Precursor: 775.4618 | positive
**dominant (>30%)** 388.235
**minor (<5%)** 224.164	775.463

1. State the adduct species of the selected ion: [2M+H]+
2. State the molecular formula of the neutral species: C20H29N5O3
3. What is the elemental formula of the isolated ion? C40H59N10O6+
4. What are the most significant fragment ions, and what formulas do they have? 388.235 C20H30N5O3+; 224.164 C13H22NO2+
5. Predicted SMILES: Cc1cccc(OCC(O)CN(C(=O)NCc2nnc3n2CCC3)C(C)C)c1
6. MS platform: Bruker timsTOF Pro 2
7. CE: 20 eV
8. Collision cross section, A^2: 277.1
